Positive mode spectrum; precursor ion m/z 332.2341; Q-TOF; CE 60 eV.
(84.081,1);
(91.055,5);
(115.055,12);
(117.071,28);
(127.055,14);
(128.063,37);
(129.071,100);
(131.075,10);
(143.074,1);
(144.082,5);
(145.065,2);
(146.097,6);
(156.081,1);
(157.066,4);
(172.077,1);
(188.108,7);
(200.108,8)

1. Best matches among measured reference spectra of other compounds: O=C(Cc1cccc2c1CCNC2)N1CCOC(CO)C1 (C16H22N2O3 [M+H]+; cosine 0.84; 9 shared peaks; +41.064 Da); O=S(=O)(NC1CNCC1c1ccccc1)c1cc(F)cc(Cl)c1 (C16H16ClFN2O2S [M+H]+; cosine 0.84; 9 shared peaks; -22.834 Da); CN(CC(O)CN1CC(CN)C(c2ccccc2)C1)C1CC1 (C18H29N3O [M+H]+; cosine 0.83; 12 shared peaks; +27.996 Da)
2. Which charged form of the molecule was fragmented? [M+H]+
3. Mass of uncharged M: 331.2260
4. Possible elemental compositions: C17H34NO3P (-2.4 ppm), C19H29N3O2 (+2.6 ppm), C12H26FN9O (+7.2 ppm); 14 CHNOPSFCl formulas within 10 ppm
5. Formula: C19H29N3O2
6. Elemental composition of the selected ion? C19H30N3O2+
7. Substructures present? amide, secondary amine, tertiary amine, benzene ring, morpholine
8. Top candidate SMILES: CC1CN(CCNC(=O)Cc2cccc3c2CCNC3)C(C)CO1
